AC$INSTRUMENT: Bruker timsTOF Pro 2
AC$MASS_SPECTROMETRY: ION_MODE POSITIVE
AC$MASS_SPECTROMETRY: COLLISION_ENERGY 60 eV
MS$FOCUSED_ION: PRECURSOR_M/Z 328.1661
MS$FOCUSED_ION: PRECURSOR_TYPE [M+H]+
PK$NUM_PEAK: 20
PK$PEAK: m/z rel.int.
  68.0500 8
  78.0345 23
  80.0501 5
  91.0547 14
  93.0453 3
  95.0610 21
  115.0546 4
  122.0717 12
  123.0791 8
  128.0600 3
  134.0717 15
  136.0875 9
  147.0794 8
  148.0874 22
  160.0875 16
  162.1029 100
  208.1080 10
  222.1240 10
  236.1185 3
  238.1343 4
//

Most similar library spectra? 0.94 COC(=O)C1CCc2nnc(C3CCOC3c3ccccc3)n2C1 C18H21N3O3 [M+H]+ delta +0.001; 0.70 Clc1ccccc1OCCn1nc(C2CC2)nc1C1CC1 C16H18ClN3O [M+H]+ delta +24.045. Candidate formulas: C18H21N3O3 (+1.6 ppm), C15H25ClF3NO (+3.5 ppm), C11H18FN9O2 (+6.3 ppm), C12H26ClN3O5 (+8.3 ppm); 36 CHNOPSFCl formulas within 10 ppm. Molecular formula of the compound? C18H21N3O3. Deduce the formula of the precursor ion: C18H22N3O3+. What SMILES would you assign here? COC(=O)C1CCn2c(nnc2C2CCOC2c2ccccc2)C1. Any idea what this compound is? methyl 3-[(2S,3R)-2-phenyloxolan-3-yl]-5H,6H,7H,8H-[1,2,4]triazolo[4,3-a]pyridine-7-carboxylate.
